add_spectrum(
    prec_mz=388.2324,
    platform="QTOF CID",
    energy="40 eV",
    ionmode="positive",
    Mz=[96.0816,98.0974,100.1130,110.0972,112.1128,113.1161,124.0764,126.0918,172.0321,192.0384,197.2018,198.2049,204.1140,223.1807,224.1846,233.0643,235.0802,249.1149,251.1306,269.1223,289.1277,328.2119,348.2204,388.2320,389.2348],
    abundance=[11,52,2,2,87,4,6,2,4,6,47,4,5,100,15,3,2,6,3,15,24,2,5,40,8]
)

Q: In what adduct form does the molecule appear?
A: [M+H]+
Q: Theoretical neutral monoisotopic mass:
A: 387.2246
Q: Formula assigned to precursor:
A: C18H29F3N5O+
Q: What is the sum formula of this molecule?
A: C18H28F3N5O
Q: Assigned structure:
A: CC1CCN(CC2CCCN(C(=O)Nc3cnn(C)c3C(F)(F)F)C2)CC1
